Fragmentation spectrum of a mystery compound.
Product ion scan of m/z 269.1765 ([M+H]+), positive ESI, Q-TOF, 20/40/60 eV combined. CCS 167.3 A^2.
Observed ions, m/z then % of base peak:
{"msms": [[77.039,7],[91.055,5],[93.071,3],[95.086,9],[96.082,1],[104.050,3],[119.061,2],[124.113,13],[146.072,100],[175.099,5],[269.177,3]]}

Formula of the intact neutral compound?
C16H20N4
Top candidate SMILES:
c1ccc(-n2cnnc2CNC2CCC23CCC3)cc1
